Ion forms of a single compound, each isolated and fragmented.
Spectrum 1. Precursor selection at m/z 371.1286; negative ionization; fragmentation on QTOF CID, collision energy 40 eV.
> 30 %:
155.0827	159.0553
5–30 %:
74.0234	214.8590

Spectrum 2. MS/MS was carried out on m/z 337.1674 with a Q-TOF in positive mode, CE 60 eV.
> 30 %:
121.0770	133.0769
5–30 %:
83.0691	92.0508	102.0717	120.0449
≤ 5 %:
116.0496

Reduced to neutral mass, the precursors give 336.1592 from 371.1286 as [M+Cl]-; 336.1601 from 337.1674 as [M+H]+.
Predicted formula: C16H21FN4O3
Annotate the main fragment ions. from the [M+H]+ precursor, 133.0769 C5H10FN2O+, 120.0449 C7H6NO+, 116.0496 C8H6N+, 102.0717 C5H9FN+
Proposed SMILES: C(NC(=O)C1OCC(=O)N(C)C1c1cccnc1)C1CC(F)CN1
Structure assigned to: (2RS,3SR)-N-{[(2S,4S)-4-fluoropyrrolidin-2-yl]methyl}-4-methyl-5-oxo-3-(pyridin-3-yl)morpholine-2-carboxamide
